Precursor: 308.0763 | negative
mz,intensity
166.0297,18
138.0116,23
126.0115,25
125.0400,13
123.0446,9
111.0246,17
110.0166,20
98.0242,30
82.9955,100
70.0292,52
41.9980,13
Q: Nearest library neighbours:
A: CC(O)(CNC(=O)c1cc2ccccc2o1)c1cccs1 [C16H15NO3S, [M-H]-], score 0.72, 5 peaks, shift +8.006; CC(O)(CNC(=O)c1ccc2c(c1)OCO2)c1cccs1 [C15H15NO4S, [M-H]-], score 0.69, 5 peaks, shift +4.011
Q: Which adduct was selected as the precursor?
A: [M-H]-
Q: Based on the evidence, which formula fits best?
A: C15H16FNO3S
Q: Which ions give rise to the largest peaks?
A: 111.0246 C6H4FO-, 98.0242 C4H4NO2-, 82.9955 C4H3S-, 70.0292 C3H4NO-, 41.9980 CNO-
Q: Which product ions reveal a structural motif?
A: 41.9980 = cyanate
Q: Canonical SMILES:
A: COc1ccc(C(=O)NCC(C)(O)c2cccs2)cc1F
Q: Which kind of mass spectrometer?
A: Orbitrap ID-X
Q: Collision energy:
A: 60% (normalized)
